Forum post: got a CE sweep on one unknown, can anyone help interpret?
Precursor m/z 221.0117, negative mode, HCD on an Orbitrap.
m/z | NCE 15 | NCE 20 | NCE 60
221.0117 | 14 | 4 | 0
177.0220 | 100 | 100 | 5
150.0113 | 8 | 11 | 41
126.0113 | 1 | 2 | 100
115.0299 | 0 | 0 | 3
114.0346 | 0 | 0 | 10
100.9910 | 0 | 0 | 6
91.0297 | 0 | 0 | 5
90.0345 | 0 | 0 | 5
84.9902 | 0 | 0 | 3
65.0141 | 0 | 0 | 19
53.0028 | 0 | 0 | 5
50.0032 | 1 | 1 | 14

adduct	[M-H]-
fragments	177.0220 C9H6ClN2-, 65.0141 C3HN2-, 50.0032 C3N-
formula	C10H7ClN2O2
smiles	c1cc(Cl)cc(-n2cc(C(=O)O)cn2)c1
